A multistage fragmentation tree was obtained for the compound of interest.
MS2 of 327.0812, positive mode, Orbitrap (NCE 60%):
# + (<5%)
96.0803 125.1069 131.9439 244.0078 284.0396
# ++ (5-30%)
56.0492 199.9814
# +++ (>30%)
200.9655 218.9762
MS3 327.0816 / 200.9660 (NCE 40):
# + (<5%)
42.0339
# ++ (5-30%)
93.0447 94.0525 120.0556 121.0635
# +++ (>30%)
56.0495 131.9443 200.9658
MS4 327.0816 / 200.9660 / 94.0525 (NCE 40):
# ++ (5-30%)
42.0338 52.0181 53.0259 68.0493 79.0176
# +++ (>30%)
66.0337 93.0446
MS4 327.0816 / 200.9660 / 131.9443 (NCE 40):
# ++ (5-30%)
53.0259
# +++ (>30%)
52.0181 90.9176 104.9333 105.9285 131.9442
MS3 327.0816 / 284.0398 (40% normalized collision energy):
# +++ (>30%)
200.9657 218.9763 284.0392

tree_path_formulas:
C13H20BrN4O+, minus C7H14N2 gives C6H6BrN2O+, minus CBrO gives C5H6N2+
C13H20BrN4O+, minus C2H5N gives C11H15BrN3O+
Question: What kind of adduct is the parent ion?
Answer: [M+H]+
Question: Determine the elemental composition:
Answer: C13H19BrN4O
Question: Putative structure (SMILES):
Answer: N12CCCC1CN(C(=O)c1nn(C)c(C)c1Br)CC2
